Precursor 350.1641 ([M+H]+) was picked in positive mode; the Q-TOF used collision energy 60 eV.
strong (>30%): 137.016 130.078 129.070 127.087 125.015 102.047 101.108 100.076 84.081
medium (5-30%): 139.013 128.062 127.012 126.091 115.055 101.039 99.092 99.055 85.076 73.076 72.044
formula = C18H24ClN3O2
groups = amide; urea; benzene ring; aryl chloride
name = 4-acetyl-N-{[1-(4-chlorophenyl)cyclopropyl]methyl}-1,4-diazepane-1-carboxamide
smiles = CC(=O)N1CCCN(C(=O)NCC2(c3ccc(Cl)cc3)CC2)CC1
